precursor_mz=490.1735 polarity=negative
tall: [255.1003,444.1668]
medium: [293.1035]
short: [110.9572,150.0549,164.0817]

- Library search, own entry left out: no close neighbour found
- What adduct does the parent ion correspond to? [M+HCOO]-
- Formulas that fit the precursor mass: C24H23N5O4 (+0.7 ppm), C15H32ClN5O6S (-2.0 ppm), C15H29ClF5N3O4 (-3.1 ppm), C22H28FN5S2 (-3.9 ppm), C15H28N9O3PS (-4.6 ppm); 88 CHNOPSFCl formulas within 5 ppm
- Assigned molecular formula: C24H23N5O4
- Unsaturation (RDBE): 16
- Structure, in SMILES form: COc1ccc(-c2nnc(COc3ccc(NC(=O)c4n[nH]c5c4CCCC5)cc3)o2)cc1
- Instrument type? Orbitrap ID-X
- Collision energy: NCE 15%
